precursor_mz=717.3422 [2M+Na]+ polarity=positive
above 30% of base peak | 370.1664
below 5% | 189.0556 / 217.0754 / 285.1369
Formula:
C17H22FN5O2
MS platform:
Bruker timsTOF Pro 2
Which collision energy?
20/40/60 eV combined
Collision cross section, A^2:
252.0
